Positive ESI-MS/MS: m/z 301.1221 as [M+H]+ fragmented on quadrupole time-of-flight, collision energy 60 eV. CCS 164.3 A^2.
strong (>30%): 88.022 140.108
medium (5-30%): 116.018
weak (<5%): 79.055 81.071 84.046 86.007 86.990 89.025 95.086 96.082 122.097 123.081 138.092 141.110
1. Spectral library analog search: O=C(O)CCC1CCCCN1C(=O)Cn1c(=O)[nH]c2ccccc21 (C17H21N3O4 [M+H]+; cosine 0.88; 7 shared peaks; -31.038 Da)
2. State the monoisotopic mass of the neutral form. 300.1144
3. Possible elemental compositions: C13H20N2O4S (+1.5 ppm), C16H19F3S (-3.8 ppm), C10H18F2N2O6 (+5.1 ppm); 44 CHNOPSFCl formulas within 10 ppm
4. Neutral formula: C13H20N2O4S
5. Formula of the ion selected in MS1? C13H21N2O4S+
6. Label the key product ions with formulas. 140.108 C8H14NO+; 116.018 C4H6NOS+; 88.022 C3H6NS+
7. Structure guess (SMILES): O=C(O)CCC1CCCCN1C(=O)CN1CSCC1=O
